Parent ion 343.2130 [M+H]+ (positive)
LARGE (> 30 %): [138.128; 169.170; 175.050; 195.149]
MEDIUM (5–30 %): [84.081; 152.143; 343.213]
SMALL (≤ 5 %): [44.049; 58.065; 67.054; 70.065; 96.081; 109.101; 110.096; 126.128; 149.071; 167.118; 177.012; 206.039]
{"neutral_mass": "342.2056", "candidate_formulas": "C19H26N4O2 (+0.4 ppm), C19H34OS2 (+1.8 ppm), C14H29F3N4S (-2.3 ppm), C18H30O6 (+4.3 ppm), C18H31ClN2O2 (-4.9 ppm); 20 CHNOPSFCl formulas within 5 ppm", "formula": "C19H26N4O2", "fragments": "195.149 C11H19N2O+, 175.050 C9H7N2O2+, 138.128 C9H16N+", "smiles": "Cc1nc2c(NC(=O)N3CCCC4(CCN(C)CC4)C3)cccc2o1", "instrument": "Orbitrap ID-X", "collision_energy": "45% (normalized)"}
